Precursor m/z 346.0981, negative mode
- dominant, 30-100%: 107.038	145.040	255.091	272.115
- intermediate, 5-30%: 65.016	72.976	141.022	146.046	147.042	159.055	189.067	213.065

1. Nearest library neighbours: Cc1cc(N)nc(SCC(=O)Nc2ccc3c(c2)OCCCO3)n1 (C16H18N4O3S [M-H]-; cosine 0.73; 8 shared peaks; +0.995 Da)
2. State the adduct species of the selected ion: [M-H]-
3. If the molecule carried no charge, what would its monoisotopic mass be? 347.1052
4. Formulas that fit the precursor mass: C15H17N5O3S (+0.5 ppm), C15H15ClFN7 (-2.2 ppm), C13H24Cl2FNO4 (-3.6 ppm); 80 CHNOPSFCl formulas within 10 ppm
5. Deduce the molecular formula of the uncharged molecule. C15H17N5O3S
6. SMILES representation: c12cc(NC(=O)CSc3nc(N)cc(N)n3)ccc1OCCCO2
7. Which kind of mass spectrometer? Bruker timsTOF Pro 2
8. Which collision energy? 40 eV
9. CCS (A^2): 185.4
